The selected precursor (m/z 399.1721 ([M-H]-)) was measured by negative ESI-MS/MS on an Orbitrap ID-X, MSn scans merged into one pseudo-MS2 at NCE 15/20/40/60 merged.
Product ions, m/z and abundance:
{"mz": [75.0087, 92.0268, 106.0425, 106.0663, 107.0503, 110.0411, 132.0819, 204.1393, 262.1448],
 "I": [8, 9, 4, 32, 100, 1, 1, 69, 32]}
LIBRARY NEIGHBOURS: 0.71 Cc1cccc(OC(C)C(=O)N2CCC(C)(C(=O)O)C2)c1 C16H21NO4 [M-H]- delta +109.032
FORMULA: C22H25FN2O4
PRECURSOR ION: C22H24FN2O4-
SMILES: Cc1cccc(OCC(=O)NC2CCCC(OC(=O)Nc3ccc(F)cc3)C2)c1
